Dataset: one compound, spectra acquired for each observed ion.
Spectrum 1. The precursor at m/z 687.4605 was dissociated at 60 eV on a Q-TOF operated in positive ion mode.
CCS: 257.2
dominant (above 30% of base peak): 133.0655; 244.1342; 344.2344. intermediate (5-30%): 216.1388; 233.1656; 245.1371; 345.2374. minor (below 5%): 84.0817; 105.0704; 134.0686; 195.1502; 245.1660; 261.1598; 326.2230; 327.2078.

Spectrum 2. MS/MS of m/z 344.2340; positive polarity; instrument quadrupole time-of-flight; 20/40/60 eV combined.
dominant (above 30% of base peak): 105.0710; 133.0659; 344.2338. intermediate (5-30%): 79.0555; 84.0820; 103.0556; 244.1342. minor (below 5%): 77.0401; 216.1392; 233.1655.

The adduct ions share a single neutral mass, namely 343.2266 from 687.4605 as [2M+H]+; 343.2267 from 344.2340 as [M+H]+.
{"formula": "C20H29N3O2", "fragments": "from the [2M+H]+ precursor, 344.2344 C20H30N3O2+; 244.1342 C15H18NO2+; 233.1656 C14H21N2O+; 216.1388 C14H18NO+; 133.0655 C9H9O+", "smiles": "Cc1cc(C)cc(C(=O)N2CCCC(C(=O)N3CCCC(N)C3)C2)c1"}
